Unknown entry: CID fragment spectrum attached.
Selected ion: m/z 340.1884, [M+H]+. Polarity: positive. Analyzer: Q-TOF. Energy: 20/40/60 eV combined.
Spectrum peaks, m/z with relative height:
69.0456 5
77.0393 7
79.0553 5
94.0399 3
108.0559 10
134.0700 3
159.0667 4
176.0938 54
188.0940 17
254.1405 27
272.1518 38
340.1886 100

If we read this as [M+H]+, the neutral should be 340.1884 - 1.0073 = 339.1811 Da.
Formula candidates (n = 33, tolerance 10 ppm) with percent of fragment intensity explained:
C17H21N7O +1.1 ppm, 100%
C14H22FN7O2 -2.3 ppm, 84%
C15H26N5O2P -3.8 ppm, 84%
C16H26ClN5O -4.3 ppm, 72%
C16H25N3O5 +5.0 ppm, 78%
C17H21N7O accounts for the largest share of fragment intensity and is selected (+1.1 ppm, RDBE 11).
Main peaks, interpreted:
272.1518 C14H18N5O+, loss of C3H4N2
254.1405 C14H16N5+, loss of C3H6N2O
188.0940 C9H10N5+, loss of C8H12N2O
176.0938 C8H10N5+, loss of C9H12N2O
108.0559 C5H6N3+, loss of C12H16N4O
77.0393 C6H5+, loss of C11H17N7O
69.0456 C3H5N2+, loss of C14H17N5O
Match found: C17H21N7O / Cc1cc(-n2cccn2)nc(NC2CC(Cn3ccnc3)CC2O)n1
Record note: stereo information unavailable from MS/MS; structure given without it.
